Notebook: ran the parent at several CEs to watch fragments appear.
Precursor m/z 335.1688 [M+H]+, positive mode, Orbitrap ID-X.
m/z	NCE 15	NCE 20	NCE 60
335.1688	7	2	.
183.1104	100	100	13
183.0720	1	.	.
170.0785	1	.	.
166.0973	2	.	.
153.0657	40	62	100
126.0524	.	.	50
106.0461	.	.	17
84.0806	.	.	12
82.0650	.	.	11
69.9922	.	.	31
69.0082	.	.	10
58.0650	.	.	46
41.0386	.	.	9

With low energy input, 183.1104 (C7H14F3N2+) is the prominent product ion; with high energy input, 153.0657 (C7H9N2O2+) is.
fragments: 183.1104 C7H14F3N2+, 153.0657 C7H9N2O2+, 126.0524 C4H7F3N+, 106.0461 C4H6F2N+, 84.0806 C5H10N+, 82.0650 C5H8N+, 58.0650 C3H8N+
formula: C14H21F3N4O2
smiles: CC(C)c1cc(NC(=O)N2CCN(CC(F)(F)F)C(C)C2)no1
